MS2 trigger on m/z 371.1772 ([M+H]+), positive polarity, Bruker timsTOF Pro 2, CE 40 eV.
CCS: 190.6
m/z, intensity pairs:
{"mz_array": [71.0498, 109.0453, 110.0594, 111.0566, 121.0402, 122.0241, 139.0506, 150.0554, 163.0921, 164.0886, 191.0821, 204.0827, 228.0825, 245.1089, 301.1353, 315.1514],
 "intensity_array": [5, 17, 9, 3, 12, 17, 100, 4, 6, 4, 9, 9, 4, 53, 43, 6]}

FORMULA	C21H23FN2O3
SMILES	O=C(NC1(Cc2cccc(F)c2)CCC1)c1ccnc(OC2CCOC2)c1
